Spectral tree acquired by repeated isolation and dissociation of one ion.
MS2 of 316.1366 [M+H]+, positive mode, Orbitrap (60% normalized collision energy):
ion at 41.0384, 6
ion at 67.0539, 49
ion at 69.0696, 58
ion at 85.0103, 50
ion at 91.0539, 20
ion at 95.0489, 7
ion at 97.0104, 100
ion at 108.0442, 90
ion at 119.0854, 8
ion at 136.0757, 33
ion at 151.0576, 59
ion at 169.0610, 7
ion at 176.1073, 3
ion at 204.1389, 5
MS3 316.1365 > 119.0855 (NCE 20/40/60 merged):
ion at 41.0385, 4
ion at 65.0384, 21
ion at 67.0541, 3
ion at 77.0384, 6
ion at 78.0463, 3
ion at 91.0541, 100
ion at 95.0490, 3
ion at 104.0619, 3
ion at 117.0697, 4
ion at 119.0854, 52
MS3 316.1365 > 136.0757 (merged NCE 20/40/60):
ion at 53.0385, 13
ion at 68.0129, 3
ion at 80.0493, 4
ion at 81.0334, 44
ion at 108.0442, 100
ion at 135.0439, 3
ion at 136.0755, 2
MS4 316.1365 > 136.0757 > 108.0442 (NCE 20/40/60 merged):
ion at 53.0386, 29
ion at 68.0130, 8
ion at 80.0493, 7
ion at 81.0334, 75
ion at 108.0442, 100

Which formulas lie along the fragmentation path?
C18H22NO2S+ -(C10H12OS)-> C8H10NO+ -(C2H4)-> C6H6NO+
1. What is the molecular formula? C18H21NO2S
2. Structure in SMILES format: CCOc1ccc(NC(=O)C2(c3cccs3)CCCC2)cc1
